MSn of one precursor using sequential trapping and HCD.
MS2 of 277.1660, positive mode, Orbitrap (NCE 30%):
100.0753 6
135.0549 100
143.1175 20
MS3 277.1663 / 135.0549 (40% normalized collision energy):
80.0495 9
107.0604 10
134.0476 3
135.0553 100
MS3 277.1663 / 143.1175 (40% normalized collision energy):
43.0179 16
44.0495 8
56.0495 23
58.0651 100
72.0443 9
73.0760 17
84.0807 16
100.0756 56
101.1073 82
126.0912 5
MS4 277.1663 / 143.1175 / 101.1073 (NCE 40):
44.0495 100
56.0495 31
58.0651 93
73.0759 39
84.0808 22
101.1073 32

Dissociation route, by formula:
C14H21N4O2+, minus C7H14N2O gives C7H7N2O+
C14H21N4O2+, minus C7H6N2O gives C7H15N2O+, minus C2H2O gives C5H13N2+
1. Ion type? [M+H]+
2. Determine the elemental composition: C14H20N4O2
3. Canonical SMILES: CC(=O)N1CCCN(C(=O)Nc2ccncc2C)CC1
